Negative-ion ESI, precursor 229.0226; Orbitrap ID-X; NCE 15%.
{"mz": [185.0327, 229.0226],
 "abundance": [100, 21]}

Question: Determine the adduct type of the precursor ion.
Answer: [M-H]-
Question: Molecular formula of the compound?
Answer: C9H5F3N2O2
Question: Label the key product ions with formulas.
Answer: 185.0327 C8H4F3N2-
Question: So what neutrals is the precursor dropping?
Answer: CO2 (carbon dioxide) to 185.0327
Question: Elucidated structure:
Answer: c12ccc(C(=O)O)cn1cc(C(F)(F)F)n2
Question: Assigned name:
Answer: 2-(trifluoromethyl)imidazo[1,2-a]pyridine-6-carboxylic acid
